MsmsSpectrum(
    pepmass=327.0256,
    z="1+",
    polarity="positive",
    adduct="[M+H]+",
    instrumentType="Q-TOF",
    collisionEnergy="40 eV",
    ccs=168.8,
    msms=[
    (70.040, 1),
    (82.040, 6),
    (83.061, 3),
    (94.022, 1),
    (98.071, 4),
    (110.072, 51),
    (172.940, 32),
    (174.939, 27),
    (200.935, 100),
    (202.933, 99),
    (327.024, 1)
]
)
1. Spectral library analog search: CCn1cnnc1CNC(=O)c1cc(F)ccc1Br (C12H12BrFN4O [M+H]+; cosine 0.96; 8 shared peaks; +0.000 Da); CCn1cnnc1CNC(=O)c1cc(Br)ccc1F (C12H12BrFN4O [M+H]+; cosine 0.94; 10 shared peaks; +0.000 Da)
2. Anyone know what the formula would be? C12H12BrFN4O
3. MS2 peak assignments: 200.935 C7H3BrFO+, 172.940 C6H3BrF+, 110.072 C5H8N3+
4. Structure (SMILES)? CCn1cnnc1CNC(=O)c1cc(F)cc(Br)c1
